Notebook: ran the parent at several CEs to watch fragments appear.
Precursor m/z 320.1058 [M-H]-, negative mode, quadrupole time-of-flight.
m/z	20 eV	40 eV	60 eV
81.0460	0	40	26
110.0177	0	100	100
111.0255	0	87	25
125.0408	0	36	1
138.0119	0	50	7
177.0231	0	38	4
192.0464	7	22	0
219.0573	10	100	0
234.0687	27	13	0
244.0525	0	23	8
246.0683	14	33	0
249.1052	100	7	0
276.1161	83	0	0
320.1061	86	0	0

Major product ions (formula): 276.1161 C14H15FN3O2-; 246.0683 C12H9FN3O2-; 244.0525 C12H7FN3O2-; 234.0687 C11H9FN3O2-; 219.0573 C11H8FN2O2-; 125.0408 C7H6FO-; 111.0255 C6H4FO-
Molecular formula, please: C15H16FN3O4
Predicted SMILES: COc1ccc(C(=O)Nc2cnn(C(C)(C)C(=O)O)c2)cc1F
